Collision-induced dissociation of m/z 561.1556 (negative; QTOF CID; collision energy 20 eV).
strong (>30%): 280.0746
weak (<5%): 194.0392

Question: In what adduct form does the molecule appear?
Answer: [2M-H]-
Question: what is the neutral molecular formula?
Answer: C14H16ClNO3
Question: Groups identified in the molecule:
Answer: carboxylic acid, amide, benzene ring, aryl chloride
Question: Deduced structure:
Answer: CC(CN(C(=O)c1ccccc1Cl)C1CC1)C(=O)O
